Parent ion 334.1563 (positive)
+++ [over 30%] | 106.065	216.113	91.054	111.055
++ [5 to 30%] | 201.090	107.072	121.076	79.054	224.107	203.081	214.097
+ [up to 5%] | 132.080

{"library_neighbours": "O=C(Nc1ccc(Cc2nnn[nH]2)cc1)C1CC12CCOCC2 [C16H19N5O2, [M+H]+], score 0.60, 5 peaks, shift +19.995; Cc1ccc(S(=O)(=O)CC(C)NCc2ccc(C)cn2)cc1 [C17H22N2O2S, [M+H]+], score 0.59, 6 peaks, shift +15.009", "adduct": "[M+H]+", "candidate_formulas": "C15H22F3N3S (+1.1 ppm), C14H21F2N3O4 (-3.0 ppm), C20H19N3O2 (+3.9 ppm); 23 CHNOPSFCl formulas within 5 ppm", "formula": "C20H19N3O2", "precursor_ion": "C20H20N3O2+", "rdbe": "13", "smiles": "Cc1ccc(Oc2ccc(N(C)C(=O)Cc3ccccc3)cc2)nn1", "instrument": "Orbitrap ID-X", "collision_energy": "45% (normalized)"}
